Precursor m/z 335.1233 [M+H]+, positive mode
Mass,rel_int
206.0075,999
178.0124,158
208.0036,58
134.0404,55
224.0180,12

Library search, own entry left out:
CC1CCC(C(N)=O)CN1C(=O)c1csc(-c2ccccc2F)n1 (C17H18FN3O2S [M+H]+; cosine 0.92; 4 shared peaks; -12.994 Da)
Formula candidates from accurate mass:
C17H19FN2O2S (+2.7 ppm), C10H16F2N8OS (+7.3 ppm), C16H18F4O3 (-9.5 ppm); 78 CHNOPSFCl formulas within 10 ppm
Proposed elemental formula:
C17H19FN2O2S
Annotate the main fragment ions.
206.0075 C10H5FNOS+; 178.0124 C9H5FNS+
How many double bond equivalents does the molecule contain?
9
Molecular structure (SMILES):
CCN(CC1CCOC1)C(=O)c1csc(-c2ccc(F)cc2)n1
Instrument:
Bruker timsTOF Pro 2
Energy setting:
40 eV
Collision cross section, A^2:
174.3
